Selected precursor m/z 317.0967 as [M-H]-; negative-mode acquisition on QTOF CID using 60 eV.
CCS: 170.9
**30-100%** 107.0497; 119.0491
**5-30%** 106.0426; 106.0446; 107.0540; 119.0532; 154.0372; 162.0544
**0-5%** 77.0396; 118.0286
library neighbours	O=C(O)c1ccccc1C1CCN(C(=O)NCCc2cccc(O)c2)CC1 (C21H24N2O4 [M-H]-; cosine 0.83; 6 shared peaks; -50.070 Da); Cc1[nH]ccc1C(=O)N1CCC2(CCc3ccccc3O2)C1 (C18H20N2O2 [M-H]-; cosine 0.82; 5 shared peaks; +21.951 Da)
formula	C16H18N2O3S
smiles	c1(CCNC(=O)c2cnc(C3CCCO3)s2)cccc(O)c1
